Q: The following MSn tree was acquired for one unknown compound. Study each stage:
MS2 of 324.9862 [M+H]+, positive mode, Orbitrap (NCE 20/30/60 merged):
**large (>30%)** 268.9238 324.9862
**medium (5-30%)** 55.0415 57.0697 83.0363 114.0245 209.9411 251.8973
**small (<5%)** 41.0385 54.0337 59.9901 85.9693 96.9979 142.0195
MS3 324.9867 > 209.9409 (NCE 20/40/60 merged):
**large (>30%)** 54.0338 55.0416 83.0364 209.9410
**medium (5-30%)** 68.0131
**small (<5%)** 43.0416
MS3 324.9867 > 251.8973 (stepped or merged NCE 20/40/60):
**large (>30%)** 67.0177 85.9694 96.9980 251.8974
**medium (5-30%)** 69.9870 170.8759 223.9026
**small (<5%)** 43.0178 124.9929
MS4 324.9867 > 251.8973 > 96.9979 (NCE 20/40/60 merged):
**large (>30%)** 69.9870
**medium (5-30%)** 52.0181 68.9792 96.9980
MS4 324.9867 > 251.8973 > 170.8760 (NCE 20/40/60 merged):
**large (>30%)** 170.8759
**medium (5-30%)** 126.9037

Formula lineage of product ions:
C9H14IN2OS+ -(C4H11N)-> C5H3INOS+
1. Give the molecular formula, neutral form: C9H13IN2OS
2. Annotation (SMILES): CCCCSc1nc(=O)c(I)c(C)[nH]1
